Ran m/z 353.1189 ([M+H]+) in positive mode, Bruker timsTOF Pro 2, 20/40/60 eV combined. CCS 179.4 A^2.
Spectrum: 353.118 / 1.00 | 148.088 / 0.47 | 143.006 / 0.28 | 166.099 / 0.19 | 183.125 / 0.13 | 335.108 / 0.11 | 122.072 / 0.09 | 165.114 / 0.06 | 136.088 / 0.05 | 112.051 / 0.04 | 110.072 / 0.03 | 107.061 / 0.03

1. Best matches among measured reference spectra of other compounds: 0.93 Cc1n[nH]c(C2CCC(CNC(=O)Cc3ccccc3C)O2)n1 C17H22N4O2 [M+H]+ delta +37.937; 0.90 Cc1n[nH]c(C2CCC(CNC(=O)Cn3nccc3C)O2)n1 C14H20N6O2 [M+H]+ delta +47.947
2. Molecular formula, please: C16H18ClFN4O2
3. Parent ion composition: C16H19ClFN4O2+
4. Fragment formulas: 335.108 C16H17ClFN4O+; 143.006 C7H5ClF+
5. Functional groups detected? amide; benzene ring; aryl fluoride; aryl chloride
6. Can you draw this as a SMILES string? n1[nH]c(C2CCC(CNC(=O)Cc3ccc(F)cc3Cl)O2)nc1C
7. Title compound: 2-(2-chloro-4-fluorophenyl)-N-{[(2R,5S)-5-(3-methyl-1H-1,2,4-triazol-5-yl)oxolan-2-yl]methyl}acetamide
